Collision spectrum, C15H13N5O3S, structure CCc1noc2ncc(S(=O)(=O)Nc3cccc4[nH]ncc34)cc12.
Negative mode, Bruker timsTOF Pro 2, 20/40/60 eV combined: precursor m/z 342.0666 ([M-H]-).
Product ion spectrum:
**low** 234.042, 221.048, 220.051, 211.019, 181.052, 143.026, 131.049, 118.017, 89.015
**mid** 249.066, 193.052, 158.036, 156.034, 147.057, 132.057, 120.046
**high** 342.067, 248.059
Ion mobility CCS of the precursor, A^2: 176.7
